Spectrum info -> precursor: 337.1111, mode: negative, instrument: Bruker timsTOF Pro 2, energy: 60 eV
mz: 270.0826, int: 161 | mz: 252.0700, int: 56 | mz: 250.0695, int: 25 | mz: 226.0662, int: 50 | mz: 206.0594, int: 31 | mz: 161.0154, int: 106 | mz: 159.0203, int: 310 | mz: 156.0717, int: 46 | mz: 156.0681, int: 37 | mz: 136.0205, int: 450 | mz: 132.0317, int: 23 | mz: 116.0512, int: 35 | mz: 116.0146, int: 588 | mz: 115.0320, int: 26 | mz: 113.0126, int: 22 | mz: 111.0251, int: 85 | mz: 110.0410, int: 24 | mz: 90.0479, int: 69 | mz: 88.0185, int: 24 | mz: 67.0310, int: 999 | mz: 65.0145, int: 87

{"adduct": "[M-H]-", "neutral_mass": "338.1179", "candidate_formulas": "C12H23ClN4O3S (+1.3 ppm), C18H15FN4O2 (+1.4 ppm), C10H22ClF3N4OS (+8.5 ppm); 72 CHNOPSFCl formulas within 10 ppm", "formula": "C18H15FN4O2", "fragments": "159.0203 C8H3N2O2-; 136.0205 C7H3FNO-; 116.0146 C7H2NO-", "rdbe": "13", "smiles": "NC(=O)c1ccc(NC(=O)c2ccc(Cn3cccn3)cc2)cc1F"}
